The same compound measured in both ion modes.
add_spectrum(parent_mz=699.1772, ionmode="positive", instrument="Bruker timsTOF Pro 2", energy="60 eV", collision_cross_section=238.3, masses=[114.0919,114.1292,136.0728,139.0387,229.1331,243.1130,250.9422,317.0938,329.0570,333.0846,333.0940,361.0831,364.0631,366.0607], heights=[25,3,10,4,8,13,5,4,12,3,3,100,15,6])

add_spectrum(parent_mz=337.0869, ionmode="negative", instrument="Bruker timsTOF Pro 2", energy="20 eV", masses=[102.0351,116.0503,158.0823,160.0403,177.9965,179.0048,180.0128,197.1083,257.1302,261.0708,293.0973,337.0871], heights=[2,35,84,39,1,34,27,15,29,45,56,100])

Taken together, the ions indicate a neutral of 338.0940 from 699.1772 as [2M+Na]+, 338.0942 from 337.0869 as [M-H]-.
Best-fit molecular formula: C15H18N2O5S
What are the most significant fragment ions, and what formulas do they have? from the [M-H]- precursor, 293.0973 C14H17N2O3S-; 261.0708 C13H13N2O2S-; 179.0048 C8H5NO2S-; 158.0823 C7H12NO3-; 116.0503 C8H6N-
Proposed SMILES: COCC1(C(=O)O)CCCN1S(=O)(=O)Cc1cccc(C#N)c1
